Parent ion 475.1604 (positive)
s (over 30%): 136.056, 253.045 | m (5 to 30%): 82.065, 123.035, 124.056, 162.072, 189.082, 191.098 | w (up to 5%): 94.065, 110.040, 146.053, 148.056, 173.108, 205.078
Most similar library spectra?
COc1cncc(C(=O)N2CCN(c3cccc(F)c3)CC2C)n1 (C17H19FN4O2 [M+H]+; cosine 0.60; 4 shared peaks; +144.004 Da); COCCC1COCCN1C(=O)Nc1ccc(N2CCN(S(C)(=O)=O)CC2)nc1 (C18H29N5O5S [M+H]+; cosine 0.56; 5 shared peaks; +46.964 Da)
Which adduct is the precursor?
[M+H]+
Formula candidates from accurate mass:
C23H24F2N4O3S (-1.3 ppm), C19H31N4O4PS2 (+1.5 ppm), C16H27ClF3N6O3P (+1.8 ppm); 172 CHNOPSFCl formulas within 5 ppm
What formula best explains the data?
C23H24F2N4O3S
Structural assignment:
Cc1nn(-c2ccc(F)cc2)c(C)c1S(=O)(=O)N1CCC(C(=O)Nc2ccccc2F)CC1
Which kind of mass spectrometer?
Orbitrap ID-X
Which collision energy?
NCE 60
